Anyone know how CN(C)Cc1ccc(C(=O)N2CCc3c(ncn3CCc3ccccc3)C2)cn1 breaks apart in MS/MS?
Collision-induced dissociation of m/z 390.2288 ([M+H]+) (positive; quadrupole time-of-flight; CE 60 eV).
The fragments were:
105.0701 | 100; 192.1135 | 37; 92.0497 | 26; 226.1340 | 23; 79.0544 | 17; 120.0444 | 13; 119.0365 | 12; 135.0550 | 12
103.0550 | 11; 77.0378 | 10; 190.0989 | 7
CCS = 205.6
